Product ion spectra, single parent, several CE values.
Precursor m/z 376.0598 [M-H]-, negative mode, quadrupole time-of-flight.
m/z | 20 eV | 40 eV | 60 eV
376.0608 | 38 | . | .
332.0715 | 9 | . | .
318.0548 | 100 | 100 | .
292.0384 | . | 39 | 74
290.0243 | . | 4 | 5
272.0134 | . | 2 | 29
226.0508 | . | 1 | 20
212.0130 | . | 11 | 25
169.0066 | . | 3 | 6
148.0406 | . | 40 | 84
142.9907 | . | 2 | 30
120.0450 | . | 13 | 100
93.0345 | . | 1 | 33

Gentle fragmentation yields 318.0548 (C16H13ClNO4-) as the main ion, while stronger fragmentation makes 120.0450 (C7H6NO-) the main ion.
formula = C18H16ClNO6
smiles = C(Oc1cccc(CNC(=O)c2cc(Cl)c3c(c2)OCCO3)c1)C(=O)O
